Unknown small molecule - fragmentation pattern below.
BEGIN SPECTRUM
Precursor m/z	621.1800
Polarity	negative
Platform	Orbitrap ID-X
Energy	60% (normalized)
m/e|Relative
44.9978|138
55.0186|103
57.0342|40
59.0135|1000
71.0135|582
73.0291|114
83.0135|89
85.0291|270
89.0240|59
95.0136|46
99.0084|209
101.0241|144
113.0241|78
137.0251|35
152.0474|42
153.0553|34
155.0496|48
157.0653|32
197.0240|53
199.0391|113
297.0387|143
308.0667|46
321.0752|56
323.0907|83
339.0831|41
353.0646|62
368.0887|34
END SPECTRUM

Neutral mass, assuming [M+HCOO]-: 621.1800 - 44.9982 = 576.1818 Da.
Candidate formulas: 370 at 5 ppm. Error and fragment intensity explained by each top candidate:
C28H28F4N4O3S 0.0 ppm, 100%
C30H34F2O5S2 +0.4 ppm, 100%
C30H26F2N4O6 -0.4 ppm, 100%
C28H32O13 -4.3 ppm, 98%
Tied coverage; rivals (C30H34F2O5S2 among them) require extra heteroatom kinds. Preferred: C28H32O13, -4.3 ppm, RDBE 13.
Taking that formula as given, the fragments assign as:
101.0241 C4H5O3-, loss of C25H28O12
99.0084 C4H3O3-, loss of C25H30O12
85.0291 C4H5O2-, loss of C25H28O13
71.0135 C3H3O2-, loss of C26H30O13
59.0135 C2H3O2-, loss of C27H30O13; acetate or sugar cross-ring ion
Which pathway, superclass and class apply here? Shikimates and Phenylpropanoids; Lignans; Arylnaphthalene and aryltetralin lignans
Identification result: Podophyllotoxin 4-O-glucoside (C28H32O13) with SMILES COc1cc(C2c3cc4c(cc3C(OC3OC(CO)C(O)C(O)C3O)C3COC(=O)C23)OCO4)cc(OC)c1OC.
